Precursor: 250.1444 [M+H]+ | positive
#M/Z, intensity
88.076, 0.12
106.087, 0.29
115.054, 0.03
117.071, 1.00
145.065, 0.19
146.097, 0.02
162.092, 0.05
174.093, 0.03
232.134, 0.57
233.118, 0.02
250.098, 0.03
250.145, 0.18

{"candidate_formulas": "C11H20FNO4 (-2.1 ppm), C14H19NO3 (+2.5 ppm), C12H21F2NS (+3.4 ppm); 8 CHNOPSFCl formulas within 10 ppm", "formula": "C14H19NO3", "neutral_losses": "H2O (water) to 232.134", "groups": "amide; alcohol; benzene ring", "smiles": "CC(O)C(O)CNC(=O)C1Cc2ccccc2C1", "instrument": "Bruker timsTOF Pro 2", "collision_energy": "20 eV", "ccs": "157.2"}
